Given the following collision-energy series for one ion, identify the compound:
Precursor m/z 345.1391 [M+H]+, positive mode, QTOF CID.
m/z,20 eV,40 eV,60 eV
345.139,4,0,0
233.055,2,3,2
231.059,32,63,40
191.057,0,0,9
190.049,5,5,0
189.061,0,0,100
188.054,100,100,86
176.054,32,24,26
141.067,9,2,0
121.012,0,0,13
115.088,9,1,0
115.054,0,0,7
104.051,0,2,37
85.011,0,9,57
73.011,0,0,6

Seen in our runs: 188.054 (C11H10NS+) tops the low-energy scan, 189.061 (C11H11NS+) tops the high-energy scan.
Q: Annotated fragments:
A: 231.059 C12H11N2OS+, 189.061 C11H11NS+, 188.054 C11H10NS+, 176.054 C10H10NS+
Q: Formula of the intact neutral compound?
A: C17H20N4O2S
Q: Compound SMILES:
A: Cc1nc(-c2ccccc2)sc1CNC(=O)NCC(=O)NC1CC1
